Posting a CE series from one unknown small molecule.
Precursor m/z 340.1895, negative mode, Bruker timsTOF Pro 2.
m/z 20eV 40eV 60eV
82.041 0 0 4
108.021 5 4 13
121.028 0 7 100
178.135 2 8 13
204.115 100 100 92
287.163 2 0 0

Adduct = [M-H]-
Fragments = 204.115 C11H14N3O-; 178.135 C10H16N3-; 108.021 C4H2N3O-
Formula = C17H23N7O
Smiles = N#CCCn1ccc(NC(=O)Nc2cc(CC3CCCCC3)n[nH]2)n1
Name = 3-[1-(2-cyanoethyl)-1H-pyrazol-3-yl]-1-[3-(cyclohexylmethyl)-1H-pyrazol-5-yl]urea
